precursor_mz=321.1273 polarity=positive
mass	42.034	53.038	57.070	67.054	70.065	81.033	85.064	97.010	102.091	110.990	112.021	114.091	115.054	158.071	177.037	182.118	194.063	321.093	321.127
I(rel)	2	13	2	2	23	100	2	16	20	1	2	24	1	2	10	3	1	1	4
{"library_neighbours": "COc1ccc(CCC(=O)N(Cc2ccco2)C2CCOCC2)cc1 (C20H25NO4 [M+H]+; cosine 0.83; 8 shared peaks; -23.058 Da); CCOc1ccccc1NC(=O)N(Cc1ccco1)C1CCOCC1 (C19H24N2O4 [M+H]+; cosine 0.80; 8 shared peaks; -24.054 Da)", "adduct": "[M+H]+", "neutral_mass": "320.1195", "candidate_formulas": "C16H20N2O3S (+1.7 ppm), C11H15F3N6O2 (-2.6 ppm), C13H18F6O2 (-3.4 ppm), C13H24ClF3OS (+3.7 ppm), C15H25ClO3S (-4.0 ppm); 28 CHNOPSFCl formulas within 5 ppm", "formula": "C16H20N2O3S", "smiles": "O=C(NCc1cccs1)N(Cc1ccco1)C1CCOCC1", "instrument": "Orbitrap ID-X", "collision_energy": "NCE 15/20/60 merged"}
